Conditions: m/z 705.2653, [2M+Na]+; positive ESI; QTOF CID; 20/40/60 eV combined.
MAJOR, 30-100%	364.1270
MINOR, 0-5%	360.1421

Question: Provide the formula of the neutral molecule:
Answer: C18H19N3O4
Question: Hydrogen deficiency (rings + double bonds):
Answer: 11
